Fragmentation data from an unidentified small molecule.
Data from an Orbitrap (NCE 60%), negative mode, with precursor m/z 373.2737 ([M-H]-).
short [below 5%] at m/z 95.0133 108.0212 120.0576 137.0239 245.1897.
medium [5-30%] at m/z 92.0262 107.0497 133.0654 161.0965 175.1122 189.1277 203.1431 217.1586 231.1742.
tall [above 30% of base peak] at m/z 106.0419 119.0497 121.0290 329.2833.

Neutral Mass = 374.2821
Formula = C24H38O3
Np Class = Polyketides; Aromatic polyketides; Catechols with side chains
Name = Ginkgolic acid C17:1
Smiles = O=C(O)c1c(O)cccc1CCCCCCCCCC=CCCCCCC
Main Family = Ginkgoaceae
